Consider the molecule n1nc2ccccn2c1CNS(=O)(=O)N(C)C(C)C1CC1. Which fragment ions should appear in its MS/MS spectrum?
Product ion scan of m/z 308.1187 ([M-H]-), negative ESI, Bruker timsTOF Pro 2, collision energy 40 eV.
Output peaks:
major (over 30%): 118.041 [C6H4N3-] | moderate (5 to 30%): 175.007	91.030
CCS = 173.3
